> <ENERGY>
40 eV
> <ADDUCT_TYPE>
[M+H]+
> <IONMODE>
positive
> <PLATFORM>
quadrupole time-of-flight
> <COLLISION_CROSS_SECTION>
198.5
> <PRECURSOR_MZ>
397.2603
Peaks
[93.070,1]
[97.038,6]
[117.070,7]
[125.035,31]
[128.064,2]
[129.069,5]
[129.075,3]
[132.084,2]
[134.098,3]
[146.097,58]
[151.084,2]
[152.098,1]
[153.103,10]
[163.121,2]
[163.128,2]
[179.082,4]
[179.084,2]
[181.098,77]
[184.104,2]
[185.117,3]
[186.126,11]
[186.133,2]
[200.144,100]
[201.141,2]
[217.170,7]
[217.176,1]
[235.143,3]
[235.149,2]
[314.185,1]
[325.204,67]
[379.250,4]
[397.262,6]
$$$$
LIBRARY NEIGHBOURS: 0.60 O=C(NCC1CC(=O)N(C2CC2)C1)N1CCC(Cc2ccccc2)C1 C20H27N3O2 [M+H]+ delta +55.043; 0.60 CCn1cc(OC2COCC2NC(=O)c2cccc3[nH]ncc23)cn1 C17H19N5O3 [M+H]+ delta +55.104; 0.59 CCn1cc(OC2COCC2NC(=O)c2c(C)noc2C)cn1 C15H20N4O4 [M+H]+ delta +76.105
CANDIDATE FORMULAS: C23H32N4O2 (+1.3 ppm), C18H32F4N4O (+4.5 ppm), C20H42ClO3P (-7.5 ppm), C19H28N10 (+8.0 ppm); 42 CHNOPSFCl formulas within 10 ppm
FORMULA: C23H32N4O2
FRAGMENTS: 325.204 C19H25N4O+; 200.144 C14H18N+; 181.098 C9H13N2O2+
GROUPS: amide, tertiary amine, benzene ring, pyrazole
SMILES: CC(C)Cn1[nH]c(CC(=O)NCC2c3ccccc3CCN2CC2CC2)cc1=O
